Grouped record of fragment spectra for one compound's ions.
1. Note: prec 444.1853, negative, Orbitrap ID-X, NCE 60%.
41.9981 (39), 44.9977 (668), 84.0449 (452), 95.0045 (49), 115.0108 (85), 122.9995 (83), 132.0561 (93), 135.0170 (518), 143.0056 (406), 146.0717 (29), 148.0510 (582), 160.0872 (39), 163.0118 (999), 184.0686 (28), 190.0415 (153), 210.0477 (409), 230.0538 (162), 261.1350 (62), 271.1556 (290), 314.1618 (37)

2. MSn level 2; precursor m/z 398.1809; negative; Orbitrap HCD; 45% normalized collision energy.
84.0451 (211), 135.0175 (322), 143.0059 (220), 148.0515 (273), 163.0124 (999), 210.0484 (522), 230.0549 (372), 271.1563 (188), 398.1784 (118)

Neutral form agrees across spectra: 399.1871 from 444.1853 as [M+HCOO]-, 399.1882 from 398.1809 as [M-H]-.
1. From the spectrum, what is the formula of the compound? C18H24F3N5O2
2. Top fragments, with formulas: from the [M+HCOO]- precursor, 271.1556 C15H19N4O-; 261.1350 C13H17N4O2-; 148.0510 C7H6N3O-; 132.0561 C7H6N3-; 84.0449 C4H6NO-
3. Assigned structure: O=C(Nc1cn(CC(F)(F)F)nc1C1CC1)N1CCC(N2CCCC2=O)CC1
